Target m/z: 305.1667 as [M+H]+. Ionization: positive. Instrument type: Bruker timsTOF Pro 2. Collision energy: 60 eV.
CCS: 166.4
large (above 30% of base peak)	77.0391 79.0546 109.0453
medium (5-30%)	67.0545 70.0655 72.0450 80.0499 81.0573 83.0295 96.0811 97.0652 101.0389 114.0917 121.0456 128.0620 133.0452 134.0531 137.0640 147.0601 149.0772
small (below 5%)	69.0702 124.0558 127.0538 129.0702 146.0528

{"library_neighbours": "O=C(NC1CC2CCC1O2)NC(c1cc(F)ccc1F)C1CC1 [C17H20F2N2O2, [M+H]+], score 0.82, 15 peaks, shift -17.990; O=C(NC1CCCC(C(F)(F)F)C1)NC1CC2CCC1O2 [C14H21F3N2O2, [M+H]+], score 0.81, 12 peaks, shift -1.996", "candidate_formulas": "C19H25ClO (+0.1 ppm), C17H21FN2O2 (+2.4 ppm), C15H26FO3P (-3.1 ppm), C14H25ClF4 (+4.4 ppm), C12H21F5N2O (+6.6 ppm); 23 CHNOPSFCl formulas within 10 ppm", "formula": "C17H21FN2O2", "precursor_ion": "C17H22FN2O2+", "fragments": "109.0453 C7H6F+, 79.0546 C6H7+, 77.0391 C6H5+", "groups": "urea, benzene ring, aryl fluoride", "smiles": "O=C(NCC1(c2cccc(F)c2)CC1)NC1CC2CCC1O2"}
